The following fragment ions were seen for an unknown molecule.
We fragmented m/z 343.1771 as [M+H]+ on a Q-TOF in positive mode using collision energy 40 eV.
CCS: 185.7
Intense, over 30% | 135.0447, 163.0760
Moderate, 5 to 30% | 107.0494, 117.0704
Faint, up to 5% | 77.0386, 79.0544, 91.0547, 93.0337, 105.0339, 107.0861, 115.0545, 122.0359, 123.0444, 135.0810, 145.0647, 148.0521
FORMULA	C18H22N4O3
GROUPS	lactam; tertiary amine; benzene ring; piperazine; pyrazole
SMILES	Cn1cc(N2CCN(Cc3cccc4c3OCCCO4)CC2=O)cn1
